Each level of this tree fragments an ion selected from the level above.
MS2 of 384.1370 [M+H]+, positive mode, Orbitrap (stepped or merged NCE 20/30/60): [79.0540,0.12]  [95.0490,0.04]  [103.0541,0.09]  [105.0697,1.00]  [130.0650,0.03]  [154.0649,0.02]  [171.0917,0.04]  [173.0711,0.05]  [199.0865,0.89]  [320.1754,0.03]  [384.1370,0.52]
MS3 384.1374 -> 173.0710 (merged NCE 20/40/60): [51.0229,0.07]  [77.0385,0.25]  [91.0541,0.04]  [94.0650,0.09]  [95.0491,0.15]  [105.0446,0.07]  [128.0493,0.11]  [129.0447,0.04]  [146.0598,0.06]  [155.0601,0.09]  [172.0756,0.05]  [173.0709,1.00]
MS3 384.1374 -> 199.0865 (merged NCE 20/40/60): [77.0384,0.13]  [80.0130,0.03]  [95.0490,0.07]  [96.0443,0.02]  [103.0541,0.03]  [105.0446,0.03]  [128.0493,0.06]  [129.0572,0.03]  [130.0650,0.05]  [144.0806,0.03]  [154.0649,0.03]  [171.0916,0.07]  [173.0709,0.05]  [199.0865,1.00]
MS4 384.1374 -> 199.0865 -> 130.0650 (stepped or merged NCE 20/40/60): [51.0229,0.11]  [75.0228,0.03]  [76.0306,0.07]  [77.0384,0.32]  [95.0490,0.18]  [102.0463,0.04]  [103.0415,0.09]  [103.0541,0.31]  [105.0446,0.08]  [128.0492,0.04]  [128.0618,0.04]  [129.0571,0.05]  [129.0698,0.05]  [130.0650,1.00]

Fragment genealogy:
C20H22N3O3S+ -(C10H13NO2S)-> C10H9N2O+
C20H22N3O3S+ -(C8H11NO2S)-> C12H11N2O+
1. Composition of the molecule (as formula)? C20H21N3O3S
2. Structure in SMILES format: O=c1ccc(-c2ccccc2)nn1CCNS(=O)(=O)CCc1ccccc1
